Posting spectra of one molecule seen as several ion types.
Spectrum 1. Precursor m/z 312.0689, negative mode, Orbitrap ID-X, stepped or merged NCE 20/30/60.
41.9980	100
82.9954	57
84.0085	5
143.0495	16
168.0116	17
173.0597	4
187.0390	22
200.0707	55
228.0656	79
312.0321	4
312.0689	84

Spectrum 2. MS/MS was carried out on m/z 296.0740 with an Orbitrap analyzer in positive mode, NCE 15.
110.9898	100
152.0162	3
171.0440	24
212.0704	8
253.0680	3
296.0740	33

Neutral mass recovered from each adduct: 313.0762 from 312.0689 as [M-H]-, 313.0773 from 296.0740 as [M+H-H2O]+.
Formula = C17H15NO3S
Fragments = from the [M+H-H2O]+ precursor, 212.0704 C13H10NO2+; 171.0440 C11H7O2+; 110.9898 C5H3OS+
Smiles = O=C(NCC(O)c1ccc(-c2ccco2)cc1)c1cccs1
Name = N-{2-[4-(furan-2-yl)phenyl]-2-hydroxyethyl}thiophene-2-carboxamide
